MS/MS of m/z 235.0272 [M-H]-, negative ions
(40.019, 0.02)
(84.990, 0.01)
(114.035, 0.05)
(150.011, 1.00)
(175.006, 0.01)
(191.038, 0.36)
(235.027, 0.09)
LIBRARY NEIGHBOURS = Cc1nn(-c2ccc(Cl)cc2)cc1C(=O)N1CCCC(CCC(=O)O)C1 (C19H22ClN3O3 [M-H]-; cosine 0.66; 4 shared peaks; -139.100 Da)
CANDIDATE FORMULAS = C9H13FO2S2 (+1.6 ppm), C10H9N2O3P (-2.6 ppm), C11H9ClN2O2 (-3.3 ppm), C8H12O6S (-4.2 ppm), C12H4N4O2 (+4.5 ppm); 11 CHNOPSFCl formulas within 5 ppm
FORMULA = C11H9ClN2O2
FRAGMENTS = 191.038 C10H8ClN2-
NEUTRAL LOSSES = CO2 (carbon dioxide) to 191.038
SMILES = Cc1nn(-c2ccc(Cl)cc2)cc1C(=O)O
INSTRUMENT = Orbitrap ID-X, MSn scans merged into one pseudo-MS2
COLLISION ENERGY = stepped or merged NCE 15/20/40/60
